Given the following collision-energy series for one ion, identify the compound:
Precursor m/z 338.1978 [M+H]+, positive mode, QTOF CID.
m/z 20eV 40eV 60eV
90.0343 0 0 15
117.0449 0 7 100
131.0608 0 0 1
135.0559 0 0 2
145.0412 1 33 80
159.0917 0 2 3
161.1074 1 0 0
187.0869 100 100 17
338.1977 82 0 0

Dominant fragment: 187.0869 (C11H11N2O+) at low energy, 117.0449 (C7H5N2+) at high energy.
{"formula": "C19H23N5O", "smiles": "CC(C)n1cnc2cc(C(=O)N3CCCC(c4ccn[nH]4)C3)ccc21"}
